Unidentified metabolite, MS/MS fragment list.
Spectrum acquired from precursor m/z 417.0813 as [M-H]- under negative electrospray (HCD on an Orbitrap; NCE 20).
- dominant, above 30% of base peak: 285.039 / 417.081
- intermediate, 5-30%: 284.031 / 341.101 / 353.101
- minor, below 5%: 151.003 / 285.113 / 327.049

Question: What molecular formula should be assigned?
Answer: C20H18O10
Question: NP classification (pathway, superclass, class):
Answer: Shikimates and Phenylpropanoids; Flavonoids
Question: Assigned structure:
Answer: O=c1c(OC2OC(CO)C(O)C2O)c(-c2ccc(O)cc2)oc2cc(O)cc(O)c12
Question: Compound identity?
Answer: Juglanin
Question: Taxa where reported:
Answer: Rosa gallica, Polygonum aviculare and 25 more
